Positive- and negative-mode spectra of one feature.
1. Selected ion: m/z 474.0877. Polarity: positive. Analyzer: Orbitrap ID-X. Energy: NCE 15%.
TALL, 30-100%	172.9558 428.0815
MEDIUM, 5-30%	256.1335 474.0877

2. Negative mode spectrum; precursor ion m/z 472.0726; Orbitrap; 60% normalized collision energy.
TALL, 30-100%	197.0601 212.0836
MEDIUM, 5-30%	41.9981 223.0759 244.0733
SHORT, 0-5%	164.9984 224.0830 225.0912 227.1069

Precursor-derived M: 473.0804 from 474.0877 as [M+H]+, 473.0799 from 472.0726 as [M-H]-.
Formula: C24H21Cl2NO5
Fragments: from the [M+H]+ precursor, 428.0815 C23H20Cl2NO3+; 256.1335 C16H18NO2+; 172.9558 C7H3Cl2O+
Class: Carboxylic acids and derivatives / Amino acids, peptides, and analogues
Smiles: COc1cccc(OC)c1-c1ccc(CC(NC(=O)c2c(Cl)cccc2Cl)C(=O)O)cc1
